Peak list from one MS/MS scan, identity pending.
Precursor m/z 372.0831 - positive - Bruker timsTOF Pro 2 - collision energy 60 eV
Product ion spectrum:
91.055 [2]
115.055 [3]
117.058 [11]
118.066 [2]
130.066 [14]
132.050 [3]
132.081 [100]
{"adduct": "[M+H]+", "neutral_mass": "371.0751", "precursor_ion": "C15H16F2N3O4S+", "formula": "C15H15F2N3O4S", "groups": "carboxylic acid, aniline nitrogen, sulfonamide, benzene ring, pyrazole", "smiles": "O=C(O)C1CCN(S(=O)(=O)c2cnn(CC(F)F)c2)c2ccccc21"}
